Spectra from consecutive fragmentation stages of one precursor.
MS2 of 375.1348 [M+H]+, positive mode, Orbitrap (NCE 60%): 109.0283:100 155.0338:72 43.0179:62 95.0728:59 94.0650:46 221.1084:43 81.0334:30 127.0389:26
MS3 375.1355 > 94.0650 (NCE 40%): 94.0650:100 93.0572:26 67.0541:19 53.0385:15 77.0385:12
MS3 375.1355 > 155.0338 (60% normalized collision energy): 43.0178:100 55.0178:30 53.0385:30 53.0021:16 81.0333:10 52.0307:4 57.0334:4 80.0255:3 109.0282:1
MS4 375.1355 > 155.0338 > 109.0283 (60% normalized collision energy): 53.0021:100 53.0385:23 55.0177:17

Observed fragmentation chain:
C19H20FN2O5+ -(C13H12FNO5)-> C6H8N+
C19H20FN2O5+ -(C12H13FN2O)-> C7H7O4+ -(CH2O2)-> C6H5O2+
What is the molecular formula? C19H19FN2O5
Tentative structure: C1CC(c2noc3cc(F)ccc23)CCN1Cc1oc(CO)cc(=O)c1O
